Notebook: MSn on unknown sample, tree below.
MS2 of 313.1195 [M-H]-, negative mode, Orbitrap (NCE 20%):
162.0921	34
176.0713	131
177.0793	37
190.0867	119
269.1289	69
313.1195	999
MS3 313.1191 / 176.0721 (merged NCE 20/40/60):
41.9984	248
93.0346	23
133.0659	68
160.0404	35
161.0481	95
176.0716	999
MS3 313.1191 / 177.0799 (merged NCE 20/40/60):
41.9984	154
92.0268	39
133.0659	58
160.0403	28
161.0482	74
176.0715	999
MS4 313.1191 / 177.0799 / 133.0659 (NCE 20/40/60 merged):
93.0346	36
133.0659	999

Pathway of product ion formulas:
C17H17N2O4-, minus C7H7NO2 gives C10H10NO2-
C17H17N2O4-, minus C7H6NO2 gives C10H11NO2-, minus CH2NO gives C9H9O-
1. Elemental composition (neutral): C17H18N2O4
2. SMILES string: CC(C)(NC(=O)c1cccc(OCc2cccnc2)c1)C(=O)O
